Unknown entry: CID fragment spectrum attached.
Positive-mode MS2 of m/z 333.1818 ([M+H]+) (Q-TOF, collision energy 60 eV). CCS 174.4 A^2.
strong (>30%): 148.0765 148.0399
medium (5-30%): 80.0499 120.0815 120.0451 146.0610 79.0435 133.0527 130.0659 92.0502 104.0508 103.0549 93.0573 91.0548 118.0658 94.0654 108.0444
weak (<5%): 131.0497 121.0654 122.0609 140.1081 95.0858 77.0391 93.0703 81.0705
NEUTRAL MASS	332.1736
PRECURSOR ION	C18H25N2O4+
FRAGMENTS	148.0765 C9H10NO+; 148.0399 C8H6NO2+; 80.0499 C5H6N+
FORMULA	C18H24N2O4
RDBE	8
GROUPS	carboxylic acid, amide, pyridine, piperidine
SMILES	O=C(O)CCC1CCN(C(=O)C2CCOC2c2ccncc2)CC1
